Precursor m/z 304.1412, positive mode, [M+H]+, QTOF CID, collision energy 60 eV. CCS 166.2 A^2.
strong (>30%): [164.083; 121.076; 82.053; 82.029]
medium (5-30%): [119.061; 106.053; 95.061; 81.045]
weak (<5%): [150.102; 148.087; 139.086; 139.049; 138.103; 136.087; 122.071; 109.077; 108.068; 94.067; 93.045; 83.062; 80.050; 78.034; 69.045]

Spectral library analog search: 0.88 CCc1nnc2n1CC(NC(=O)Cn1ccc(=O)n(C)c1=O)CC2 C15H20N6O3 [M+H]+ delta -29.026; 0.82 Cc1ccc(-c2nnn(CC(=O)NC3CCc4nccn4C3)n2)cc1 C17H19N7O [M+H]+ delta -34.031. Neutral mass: 303.1331. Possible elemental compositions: C14H17N5O3 (+2.6 ppm), C12H22N3O4P (-2.9 ppm), C8H19F2N5O5 (-5.0 ppm), C11H21N5O3S (-8.5 ppm); 29 CHNOPSFCl formulas within 10 ppm. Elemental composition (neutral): C14H17N5O3. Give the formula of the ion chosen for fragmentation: C14H18N5O3+. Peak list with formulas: 164.083 C8H10N3O+; 121.076 C7H9N2+; 119.061 C7H7N2+; 82.053 C4H6N2+; 82.029 C4H4NO+. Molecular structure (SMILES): Cn1c(=O)ccn(CC(=O)NC2CCc3nccn3C2)c1=O.
